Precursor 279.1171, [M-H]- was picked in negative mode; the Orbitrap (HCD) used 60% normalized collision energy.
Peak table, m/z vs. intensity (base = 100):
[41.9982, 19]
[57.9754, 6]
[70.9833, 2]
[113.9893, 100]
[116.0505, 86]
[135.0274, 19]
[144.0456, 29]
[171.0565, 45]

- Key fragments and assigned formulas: 144.0456 C9H6NO-; 116.0505 C8H6N-; 113.9893 C3H2N2OS-; 57.9754 CNS-; 41.9982 CNO-
- Which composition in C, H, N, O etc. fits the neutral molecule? C14H20N2O2S
- Give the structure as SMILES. CC(C)(C)OC(=O)NC(Cc1ccccc1)C(N)=S
